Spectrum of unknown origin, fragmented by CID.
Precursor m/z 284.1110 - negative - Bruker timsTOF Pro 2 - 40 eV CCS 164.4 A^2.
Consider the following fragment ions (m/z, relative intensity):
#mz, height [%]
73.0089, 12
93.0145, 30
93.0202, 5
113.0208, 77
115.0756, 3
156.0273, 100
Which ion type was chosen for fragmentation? [M-H]-. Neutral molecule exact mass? 285.1176. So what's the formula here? C14H17F2NO3. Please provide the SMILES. C(CC)(CC)(CNC(=O)c1cc(F)cc(F)c1)C(=O)O.
